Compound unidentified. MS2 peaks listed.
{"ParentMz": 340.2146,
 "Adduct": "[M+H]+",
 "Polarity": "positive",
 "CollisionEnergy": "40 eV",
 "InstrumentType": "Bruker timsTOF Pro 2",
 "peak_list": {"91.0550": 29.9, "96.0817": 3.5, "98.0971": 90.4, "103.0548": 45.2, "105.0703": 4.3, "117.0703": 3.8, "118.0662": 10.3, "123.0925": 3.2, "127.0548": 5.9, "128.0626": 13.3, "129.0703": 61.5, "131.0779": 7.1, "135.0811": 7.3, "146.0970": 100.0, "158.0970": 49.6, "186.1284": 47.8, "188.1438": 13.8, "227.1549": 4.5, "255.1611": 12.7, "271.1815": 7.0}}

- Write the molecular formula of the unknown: C19H25N5O
- Connectivity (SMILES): O=C(NC1CC1)C(c1ccccc1)N1CCC(Cn2ccnn2)CC1
